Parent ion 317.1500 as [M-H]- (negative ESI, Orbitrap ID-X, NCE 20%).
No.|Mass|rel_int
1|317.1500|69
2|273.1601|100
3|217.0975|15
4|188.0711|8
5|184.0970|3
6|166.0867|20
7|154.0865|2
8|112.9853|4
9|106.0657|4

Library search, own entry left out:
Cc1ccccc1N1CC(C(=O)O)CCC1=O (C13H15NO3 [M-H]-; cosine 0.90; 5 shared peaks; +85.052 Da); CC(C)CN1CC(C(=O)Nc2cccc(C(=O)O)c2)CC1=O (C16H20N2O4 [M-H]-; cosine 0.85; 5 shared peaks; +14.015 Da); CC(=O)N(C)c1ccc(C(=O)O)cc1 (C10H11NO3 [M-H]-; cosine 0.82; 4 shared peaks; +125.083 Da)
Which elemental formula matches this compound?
C17H22N2O4
Observed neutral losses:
CO2 (carbon dioxide) to 273.1601
Can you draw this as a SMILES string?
c1cc(NC(=O)C2CC(=O)N(CC(C)C)C2)cc(C(=O)O)c1C
